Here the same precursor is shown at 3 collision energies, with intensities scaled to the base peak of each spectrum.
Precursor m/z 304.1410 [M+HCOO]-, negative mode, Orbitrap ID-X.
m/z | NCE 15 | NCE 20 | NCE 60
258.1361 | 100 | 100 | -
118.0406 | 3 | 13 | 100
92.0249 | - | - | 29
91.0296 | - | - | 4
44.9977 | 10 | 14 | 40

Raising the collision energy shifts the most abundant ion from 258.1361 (C13H16N5O-) to 118.0406 (C6H4N3-).
Write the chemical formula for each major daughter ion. 258.1361 C13H16N5O-, 118.0406 C6H4N3-
What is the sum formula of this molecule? C13H17N5O
Assigned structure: CC1NCCCC1NC(=O)c1cnc2nccn2c1
